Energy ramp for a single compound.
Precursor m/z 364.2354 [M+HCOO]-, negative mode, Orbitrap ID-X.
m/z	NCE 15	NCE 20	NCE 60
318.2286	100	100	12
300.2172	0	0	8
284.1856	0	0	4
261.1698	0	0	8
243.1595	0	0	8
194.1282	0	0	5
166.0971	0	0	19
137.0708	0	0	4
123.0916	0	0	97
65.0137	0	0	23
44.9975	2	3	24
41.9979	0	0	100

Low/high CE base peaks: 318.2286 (C17H28N5O-) / 41.9979 (CNO-).
fragments: 318.2286 C17H28N5O-, 166.0971 C8H12N3O-, 123.0916 C7H11N2-, 65.0137 C3HN2-, 41.9979 CNO-
formula: C17H29N5O
name: 3-tert-butyl-N'-(2,2,6,6-tetramethyl-4-piperidinylidene)-1H-pyrazole-5-carbohydrazide
smiles: CC1(C)CC(=NNC(=O)c2cc(C(C)(C)C)[nH]n2)CC(C)(C)N1
